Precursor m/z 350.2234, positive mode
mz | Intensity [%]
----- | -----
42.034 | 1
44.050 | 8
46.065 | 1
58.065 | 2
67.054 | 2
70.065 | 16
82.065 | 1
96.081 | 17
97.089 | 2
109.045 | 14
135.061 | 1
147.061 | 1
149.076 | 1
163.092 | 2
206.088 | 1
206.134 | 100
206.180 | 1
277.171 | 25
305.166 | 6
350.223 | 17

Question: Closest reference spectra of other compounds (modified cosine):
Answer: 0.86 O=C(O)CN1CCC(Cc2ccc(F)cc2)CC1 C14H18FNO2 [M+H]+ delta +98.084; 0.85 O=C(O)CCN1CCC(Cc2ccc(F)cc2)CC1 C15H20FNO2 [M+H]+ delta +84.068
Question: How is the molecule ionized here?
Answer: [M+H]+
Question: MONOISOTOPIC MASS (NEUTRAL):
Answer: 349.2166
Question: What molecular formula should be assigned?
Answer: C19H28FN3O2
Question: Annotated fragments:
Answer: 277.171 C16H22FN2O+, 206.134 C13H17FN+, 109.045 C7H6F+, 96.081 C6H10N+, 70.065 C4H8N+
Question: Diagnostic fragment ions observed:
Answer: 109.045 = fluorobenzyl
Question: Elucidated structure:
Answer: N1(CC(=O)NC(C)C(=O)N(C)C)CCC(Cc2cccc(F)c2)CC1
Question: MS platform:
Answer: Orbitrap ID-X
Question: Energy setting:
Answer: stepped or merged NCE 20/30/60
